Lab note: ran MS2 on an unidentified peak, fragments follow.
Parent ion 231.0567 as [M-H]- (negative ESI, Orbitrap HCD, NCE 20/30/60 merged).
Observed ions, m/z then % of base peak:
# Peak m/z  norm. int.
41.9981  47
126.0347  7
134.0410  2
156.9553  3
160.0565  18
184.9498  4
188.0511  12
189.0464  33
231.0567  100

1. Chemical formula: C12H9FN2O2
2. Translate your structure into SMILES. [nH]1cc(C2CC(=O)NC2=O)c2cc(F)ccc12
